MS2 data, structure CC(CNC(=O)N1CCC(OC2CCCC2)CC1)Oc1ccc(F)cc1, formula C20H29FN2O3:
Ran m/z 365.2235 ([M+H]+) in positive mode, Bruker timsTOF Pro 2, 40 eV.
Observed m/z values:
84.0816 [100], 128.0711 [62], 253.1920 [7], 110.0604 [6], 167.1187 [4]
CCS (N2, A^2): 196.6
